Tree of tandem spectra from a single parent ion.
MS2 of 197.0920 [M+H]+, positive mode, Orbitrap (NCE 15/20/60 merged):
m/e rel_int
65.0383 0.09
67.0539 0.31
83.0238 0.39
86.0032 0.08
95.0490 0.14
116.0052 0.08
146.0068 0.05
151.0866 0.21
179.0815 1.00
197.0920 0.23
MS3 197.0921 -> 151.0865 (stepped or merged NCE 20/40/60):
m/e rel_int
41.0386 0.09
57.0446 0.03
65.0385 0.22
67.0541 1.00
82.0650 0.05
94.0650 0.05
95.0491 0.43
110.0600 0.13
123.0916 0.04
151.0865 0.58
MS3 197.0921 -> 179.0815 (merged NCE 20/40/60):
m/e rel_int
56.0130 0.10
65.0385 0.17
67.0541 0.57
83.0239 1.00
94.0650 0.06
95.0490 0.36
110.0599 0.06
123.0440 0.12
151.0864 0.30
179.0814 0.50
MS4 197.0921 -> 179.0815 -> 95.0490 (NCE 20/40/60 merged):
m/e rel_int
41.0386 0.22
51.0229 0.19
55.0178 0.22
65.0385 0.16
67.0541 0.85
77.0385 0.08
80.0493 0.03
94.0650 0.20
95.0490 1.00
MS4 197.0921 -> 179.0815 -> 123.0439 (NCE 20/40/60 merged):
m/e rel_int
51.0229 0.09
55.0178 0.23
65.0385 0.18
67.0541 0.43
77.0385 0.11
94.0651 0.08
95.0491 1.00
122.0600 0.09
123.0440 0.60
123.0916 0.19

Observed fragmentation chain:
C9H13N2O3+ -(CH2O2)-> C8H11N2O+
C9H13N2O3+ -(H2O)-> C9H11N2O2+ -(C3H4N2O)-> C6H7O+
C9H13N2O3+ -(H2O)-> C9H11N2O2+ -(C2H4N2)-> C7H7O2+
1. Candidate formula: C9H12N2O3
2. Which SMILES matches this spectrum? Cc1noc(C2C(C(=O)O)C2(C)C)n1
